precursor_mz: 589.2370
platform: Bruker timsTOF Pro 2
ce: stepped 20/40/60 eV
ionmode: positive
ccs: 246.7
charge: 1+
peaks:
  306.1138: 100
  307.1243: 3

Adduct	[2M+Na]+
Formula	C14H21NO3S
Fragments	306.1138 C14H21NNaO3S+
